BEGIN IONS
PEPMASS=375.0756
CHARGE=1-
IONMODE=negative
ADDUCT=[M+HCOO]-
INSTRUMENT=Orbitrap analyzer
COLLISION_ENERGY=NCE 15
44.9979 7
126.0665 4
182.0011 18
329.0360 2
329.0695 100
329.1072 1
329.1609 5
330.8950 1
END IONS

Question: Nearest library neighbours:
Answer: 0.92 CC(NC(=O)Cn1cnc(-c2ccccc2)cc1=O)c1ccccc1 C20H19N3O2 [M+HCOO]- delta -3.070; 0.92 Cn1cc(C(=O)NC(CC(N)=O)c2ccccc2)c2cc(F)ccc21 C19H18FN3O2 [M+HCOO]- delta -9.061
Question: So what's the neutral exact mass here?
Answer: 330.0771
Question: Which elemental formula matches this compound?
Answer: C17H15ClN2O3
Question: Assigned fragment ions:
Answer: 329.0695 C17H14ClN2O3-, 182.0011 C8H5ClNO2-
Question: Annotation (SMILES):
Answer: CC(NC(=O)Cn1c(=O)oc2ccc(Cl)cc21)c1ccccc1
